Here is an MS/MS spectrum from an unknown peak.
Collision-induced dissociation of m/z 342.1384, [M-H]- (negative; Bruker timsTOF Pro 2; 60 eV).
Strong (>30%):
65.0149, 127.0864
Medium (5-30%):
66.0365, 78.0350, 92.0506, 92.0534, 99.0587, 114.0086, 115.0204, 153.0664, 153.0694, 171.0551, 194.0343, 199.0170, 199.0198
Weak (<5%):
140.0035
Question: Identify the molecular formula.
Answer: C14H19F2N5O3
Question: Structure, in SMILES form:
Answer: CNC(=O)C1CCCN1C(=O)CNC(=O)c1cc(C(F)F)n(C)n1
